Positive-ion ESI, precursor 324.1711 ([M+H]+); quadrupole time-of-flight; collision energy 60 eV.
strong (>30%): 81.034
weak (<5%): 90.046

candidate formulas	C19H21N3O2 (+1.4 ppm), C17H26NO3P (-3.7 ppm), C14H27FNO4P (-7.3 ppm), C17H20F3N3 (+8.9 ppm); 28 CHNOPSFCl formulas within 10 ppm
formula	C19H21N3O2
precursor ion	C19H22N3O2+
groups	amide, tertiary amine, nitrile, benzene ring, piperazine, furan
smiles	c1ccc(CN2CCN(C(=O)CCc3ccc(C#N)cc3)CC2)o1
